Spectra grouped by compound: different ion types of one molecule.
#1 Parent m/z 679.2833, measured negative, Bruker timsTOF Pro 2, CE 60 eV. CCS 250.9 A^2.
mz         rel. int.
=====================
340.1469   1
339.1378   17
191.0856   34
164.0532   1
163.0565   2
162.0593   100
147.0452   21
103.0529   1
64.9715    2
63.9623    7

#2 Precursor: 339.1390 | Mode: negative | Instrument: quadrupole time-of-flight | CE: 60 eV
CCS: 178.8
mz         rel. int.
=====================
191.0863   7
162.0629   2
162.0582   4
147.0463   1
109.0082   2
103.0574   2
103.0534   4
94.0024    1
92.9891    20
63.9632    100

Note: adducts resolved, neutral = 340.1453 from 679.2833 as [2M-H]-; 340.1463 from 339.1390 as [M-H]-.
Provide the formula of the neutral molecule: C16H24N2O4S. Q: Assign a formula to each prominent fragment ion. from the [2M-H]- precursor, 339.1378 C16H23N2O4S-, 191.0856 C7H15N2O2S-, 162.0593 C6H12NO2S-, 147.0452 C9H7O2-, 63.9623 O2S-. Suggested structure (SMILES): CN(C(Cc1ccccc1)C(=O)O)S(=O)(=O)N1CCCCCC1.
